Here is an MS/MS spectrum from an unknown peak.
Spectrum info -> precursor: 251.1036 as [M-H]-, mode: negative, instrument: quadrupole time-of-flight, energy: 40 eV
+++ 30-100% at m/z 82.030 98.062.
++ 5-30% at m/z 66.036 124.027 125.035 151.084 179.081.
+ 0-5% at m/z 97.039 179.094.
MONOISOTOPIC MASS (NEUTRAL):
252.1110
What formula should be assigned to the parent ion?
C12H15N2O4-
Fragment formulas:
179.094 C10H13NO2-, 179.081 C9H11N2O2-, 125.035 C5H5N2O2-, 124.027 C5H4N2O2-, 98.062 C5H8NO-, 82.030 C4H4NO-, 66.036 C4H4N-
State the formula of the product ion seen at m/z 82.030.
C4H4NO-
Neutral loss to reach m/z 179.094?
C2H2NO2
From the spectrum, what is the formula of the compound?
C12H16N2O4
Rings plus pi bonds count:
6
Which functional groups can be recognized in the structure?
carboxylic acid, amide
SMILES:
Cc1ocnc1C(=O)N(CCC(=O)O)CC1CC1
